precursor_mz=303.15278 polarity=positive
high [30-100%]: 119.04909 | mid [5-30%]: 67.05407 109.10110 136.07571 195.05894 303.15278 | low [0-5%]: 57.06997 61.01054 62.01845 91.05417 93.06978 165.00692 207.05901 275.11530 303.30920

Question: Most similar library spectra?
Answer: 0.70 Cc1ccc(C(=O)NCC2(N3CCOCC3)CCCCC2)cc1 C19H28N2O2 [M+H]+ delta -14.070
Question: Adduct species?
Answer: [M+H]+
Question: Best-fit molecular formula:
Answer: C17H22N2OS
Question: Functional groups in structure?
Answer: amide; benzene ring
Question: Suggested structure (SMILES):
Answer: Cc1ccccc1C(=O)NC(=S)NCCC1=CCCCC1
Question: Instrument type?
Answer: Orbitrap ID-X
Question: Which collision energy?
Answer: NCE 30%
